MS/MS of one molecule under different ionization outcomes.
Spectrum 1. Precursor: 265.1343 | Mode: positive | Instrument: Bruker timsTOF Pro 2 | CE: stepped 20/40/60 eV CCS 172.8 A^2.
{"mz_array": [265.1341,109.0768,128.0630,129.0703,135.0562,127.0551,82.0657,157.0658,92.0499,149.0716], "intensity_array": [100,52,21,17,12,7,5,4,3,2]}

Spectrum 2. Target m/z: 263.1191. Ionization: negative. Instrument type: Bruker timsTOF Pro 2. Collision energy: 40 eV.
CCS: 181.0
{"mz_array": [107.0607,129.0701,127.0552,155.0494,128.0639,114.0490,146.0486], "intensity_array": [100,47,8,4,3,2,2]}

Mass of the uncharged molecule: 264.1270 from 265.1343 as [M+H]+, 264.1264 from 263.1191 as [M-H]-.
Identify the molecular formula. C17H16N2O
Identify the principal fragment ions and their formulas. from the [M+H]+ precursor, 135.0562 C7H7N2O+, 129.0703 C10H9+, 128.0630 C10H8+, 127.0551 C10H7+, 109.0768 C6H9N2+
Putative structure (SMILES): Cc1cncc(NC(=O)C2C3Cc4ccccc4C32)c1
